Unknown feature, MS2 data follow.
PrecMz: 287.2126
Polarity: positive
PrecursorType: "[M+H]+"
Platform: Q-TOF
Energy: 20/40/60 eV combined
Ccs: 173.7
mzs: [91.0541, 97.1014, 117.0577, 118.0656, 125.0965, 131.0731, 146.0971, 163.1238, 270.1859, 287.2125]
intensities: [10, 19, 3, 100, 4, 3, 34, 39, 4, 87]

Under [M+H]+, neutral M equals 287.2126 - 1.0073 = 286.2053 Da.
For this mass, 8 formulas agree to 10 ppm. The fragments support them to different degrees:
C18H26N2O +2.8 ppm, 100%
C8H24F2N8O +4.2 ppm, 20%
C11H23FN8 +8.2 ppm, 36%
best_formula=C18H26N2O ppm_error=+2.8 rdbe=7
Taking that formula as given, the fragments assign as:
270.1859 C18H24NO+, loss of ammonia (H3N)
163.1238 C10H15N2+, loss of C8H12O
146.0971 C10H12N+, loss of C8H15NO
125.0965 C8H13O+, loss of C10H14N2
118.0656 C8H8N+, loss of C10H19NO
97.1014 C7H13+, loss of C11H14N2O
91.0541 C7H7+, loss of C11H20N2O; benzyl/tropylium
Fragment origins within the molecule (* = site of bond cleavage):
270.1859 *CC(CCNC(=O)CC1CCCCC1)c1ccccc1*
163.1238 *NCCC1CNc2ccccc21
146.0971 *CCC1CNc2ccccc21
125.0965 *C(=O)CC1CCCCC1
Assigned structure O=C(CC1CCCCC1)NCCC1CNc2ccccc21; molecular formula C18H26N2O.
